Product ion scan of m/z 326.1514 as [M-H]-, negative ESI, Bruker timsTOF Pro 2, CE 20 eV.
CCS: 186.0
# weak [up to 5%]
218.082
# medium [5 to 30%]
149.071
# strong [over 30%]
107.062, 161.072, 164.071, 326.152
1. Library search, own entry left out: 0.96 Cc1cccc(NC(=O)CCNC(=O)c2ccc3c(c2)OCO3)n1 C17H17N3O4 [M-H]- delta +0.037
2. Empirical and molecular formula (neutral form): C18H21N3O3
3. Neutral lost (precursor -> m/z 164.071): C9H10N2O
4. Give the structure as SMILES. Cc1ccc(NC(=O)CCNC(=O)c2ccc(OCC)cc2)nc1
